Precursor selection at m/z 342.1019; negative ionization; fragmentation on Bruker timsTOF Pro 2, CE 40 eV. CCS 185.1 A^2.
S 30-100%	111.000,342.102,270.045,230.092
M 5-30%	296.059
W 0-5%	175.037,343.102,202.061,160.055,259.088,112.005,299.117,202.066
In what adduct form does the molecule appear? [M-H]-
What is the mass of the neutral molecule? 343.1088
Ion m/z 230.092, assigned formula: C12H12N3O2-
Formula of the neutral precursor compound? C18H18ClN3O2
Structural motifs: amide; aniline nitrogen; benzene ring; pyrrolidine; aryl chloride
Translate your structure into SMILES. NC(=O)c1ccc(N2CCCC2)c(NC(=O)c2ccc(Cl)cc2)c1
